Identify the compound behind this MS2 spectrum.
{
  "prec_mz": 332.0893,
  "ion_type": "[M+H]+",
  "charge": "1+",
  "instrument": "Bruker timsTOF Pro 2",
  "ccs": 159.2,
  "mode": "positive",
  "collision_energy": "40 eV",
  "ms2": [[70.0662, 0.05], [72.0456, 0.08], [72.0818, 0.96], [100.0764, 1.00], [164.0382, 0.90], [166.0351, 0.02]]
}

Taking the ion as [M+H]+, the neutral mass is 332.0893 - 1.0073 = 331.0820 Da.
Elemental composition C10H16F3N3O4S (+2.0 ppm, RDBE 3), picked from 70 formulas within 10 ppm.
Peak-by-peak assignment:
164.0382 C5H10NO3S+, loss of C5H7F3N2O
100.0764 C5H10NO+, loss of C5H7F3N2O3S
72.0818 C4H10N+, loss of C6H7F3N2O4S
72.0456 C3H6NO+, loss of C7H11F3N2O3S
70.0662 C4H8N+, loss of C6H9F3N2O4S
Annotation: CC(C(=O)N(C)C)S(=O)(=O)N1CC(=O)N(CC(F)(F)F)C1, C10H16F3N3O4S
